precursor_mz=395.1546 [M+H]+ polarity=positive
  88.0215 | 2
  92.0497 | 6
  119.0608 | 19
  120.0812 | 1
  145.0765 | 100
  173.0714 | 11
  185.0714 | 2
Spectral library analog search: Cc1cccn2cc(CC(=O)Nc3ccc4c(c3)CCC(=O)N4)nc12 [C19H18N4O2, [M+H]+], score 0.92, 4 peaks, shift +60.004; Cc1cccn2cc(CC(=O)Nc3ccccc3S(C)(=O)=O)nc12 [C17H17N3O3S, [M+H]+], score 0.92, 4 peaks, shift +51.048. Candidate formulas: C10H27FN6O5S2 (+1.2 ppm), C21H22N4O2S (+2.5 ppm), C13H21F3N8OS (-9.6 ppm); 143 CHNOPSFCl formulas within 10 ppm. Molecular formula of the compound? C21H22N4O2S. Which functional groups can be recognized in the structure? amide, thioether, benzene ring, pyridine, imidazole. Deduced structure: Cc1cccc(NC(=O)C2CSCN2C(=O)Cc2cn3cccc(C)c3n2)c1. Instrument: Bruker timsTOF Pro 2. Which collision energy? 60 eV. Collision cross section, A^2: 192.6.
